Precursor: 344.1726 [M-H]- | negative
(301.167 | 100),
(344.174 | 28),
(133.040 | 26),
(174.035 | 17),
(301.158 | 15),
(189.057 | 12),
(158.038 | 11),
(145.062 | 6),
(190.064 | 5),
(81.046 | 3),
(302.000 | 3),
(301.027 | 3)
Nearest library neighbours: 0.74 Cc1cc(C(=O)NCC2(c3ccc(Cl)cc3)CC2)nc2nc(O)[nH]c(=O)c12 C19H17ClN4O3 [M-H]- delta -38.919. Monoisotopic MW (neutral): 345.1801. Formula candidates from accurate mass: C17H23N5O3 (-0.6 ppm), C12H26F3N5OS (-3.3 ppm), C14H30ClF2N3S (-5.3 ppm); 37 CHNOPSFCl formulas within 10 ppm. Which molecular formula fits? C17H23N5O3. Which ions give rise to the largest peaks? 190.064 C9H8N3O2-; 158.038 C8H4N3O-; 81.046 C4H5N2-. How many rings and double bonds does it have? 9. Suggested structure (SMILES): Cc1cc(C(=O)NCCN2CCCCC2C)nc2nc(O)[nH]c(=O)c12. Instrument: Bruker timsTOF Pro 2. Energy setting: 40 eV. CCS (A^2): 188.9.
